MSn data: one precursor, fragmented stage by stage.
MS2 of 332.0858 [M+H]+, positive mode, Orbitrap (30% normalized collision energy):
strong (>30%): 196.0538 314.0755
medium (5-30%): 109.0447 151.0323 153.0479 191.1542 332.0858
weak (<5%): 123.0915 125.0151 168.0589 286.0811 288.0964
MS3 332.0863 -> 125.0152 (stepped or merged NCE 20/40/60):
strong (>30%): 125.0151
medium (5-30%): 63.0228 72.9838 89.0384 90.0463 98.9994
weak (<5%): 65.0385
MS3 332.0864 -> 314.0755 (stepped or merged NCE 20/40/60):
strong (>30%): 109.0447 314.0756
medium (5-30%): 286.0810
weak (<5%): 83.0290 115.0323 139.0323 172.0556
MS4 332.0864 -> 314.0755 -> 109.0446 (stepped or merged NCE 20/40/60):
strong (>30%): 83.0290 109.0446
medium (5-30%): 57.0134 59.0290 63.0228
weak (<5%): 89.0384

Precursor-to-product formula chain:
C16H15FN3O2S+ -(H2O)-> C16H13FN3OS+ -(C9H7N3OS)-> C7H6F+
1. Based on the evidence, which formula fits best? C16H14FN3O2S
2. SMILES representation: Cc1nc2scc(C)n2c(=O)c1NC(=O)Cc1ccc(F)cc1
